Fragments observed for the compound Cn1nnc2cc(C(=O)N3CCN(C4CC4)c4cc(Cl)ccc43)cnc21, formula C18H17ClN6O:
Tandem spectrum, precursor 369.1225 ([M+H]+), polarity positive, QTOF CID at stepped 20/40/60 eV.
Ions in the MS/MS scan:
369.123:100 "C18H18ClN6O+";134.059:88;133.040:59;161.046:17 "C7H5N4O+";207.069:15 "C11H12ClN2+";105.045:12 "C6H5N2+";78.034:8 "C5H4N+";163.062:7 "C7H7N4O+";
173.108:7 "C11H13N2+";106.029:6 "C6H4NO+";179.039:4
CCS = 186.7
